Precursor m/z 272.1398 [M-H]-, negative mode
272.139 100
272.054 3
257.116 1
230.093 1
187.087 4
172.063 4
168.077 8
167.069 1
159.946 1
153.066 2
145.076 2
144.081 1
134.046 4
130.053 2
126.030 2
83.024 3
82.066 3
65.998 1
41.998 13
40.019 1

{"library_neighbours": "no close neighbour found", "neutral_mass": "273.1477", "formula": "C15H19N3O2", "fragments": "168.077 C7H10N3O2-, 41.998 CNO-", "name": "Mavacamten", "smiles": "CC(Nc1cc(=O)n(C(C)C)c(=O)[nH]1)c1ccccc1", "instrument": "Orbitrap ID-X", "collision_energy": "stepped or merged NCE 20/45/60"}
